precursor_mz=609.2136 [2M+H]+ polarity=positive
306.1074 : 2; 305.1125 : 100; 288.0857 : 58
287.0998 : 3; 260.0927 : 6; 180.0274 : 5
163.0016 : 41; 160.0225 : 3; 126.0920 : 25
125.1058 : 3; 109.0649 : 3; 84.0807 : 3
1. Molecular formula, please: C13H15F3N2O3
2. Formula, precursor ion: C26H31F6N4O6+
3. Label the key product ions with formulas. 126.0920 C7H12NO+, 84.0807 C5H10N+
4. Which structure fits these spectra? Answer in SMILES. FC(F)(F)c1occc1C(=O)NC1CCC(=O)NC1(C)C
5. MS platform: Bruker timsTOF Pro 2
6. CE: 40 eV
7. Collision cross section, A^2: 227.2
